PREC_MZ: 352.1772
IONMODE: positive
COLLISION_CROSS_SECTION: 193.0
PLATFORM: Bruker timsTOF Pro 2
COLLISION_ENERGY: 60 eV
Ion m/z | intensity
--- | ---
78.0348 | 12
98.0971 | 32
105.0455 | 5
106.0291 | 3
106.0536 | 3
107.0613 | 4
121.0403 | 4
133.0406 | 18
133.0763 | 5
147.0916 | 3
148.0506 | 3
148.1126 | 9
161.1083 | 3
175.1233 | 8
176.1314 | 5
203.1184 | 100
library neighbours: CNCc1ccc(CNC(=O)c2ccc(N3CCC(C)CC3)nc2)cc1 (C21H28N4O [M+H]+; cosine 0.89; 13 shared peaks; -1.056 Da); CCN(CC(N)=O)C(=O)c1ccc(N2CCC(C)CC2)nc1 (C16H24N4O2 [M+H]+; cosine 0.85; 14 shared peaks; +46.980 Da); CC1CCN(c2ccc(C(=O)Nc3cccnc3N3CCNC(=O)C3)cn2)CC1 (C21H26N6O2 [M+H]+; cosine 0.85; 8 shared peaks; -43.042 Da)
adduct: [M+H]+
formula: C19H21N5O2
fragments: 203.1184 C12H15N2O+; 175.1233 C11H15N2+; 133.0406 C7H5N2O+; 98.0971 C6H12N+; 78.0348 C5H4N+
rdbe: 12
smiles: CC1CCN(c2ccc(C(=O)N3CC(=O)Nc4cnccc43)cn2)CC1
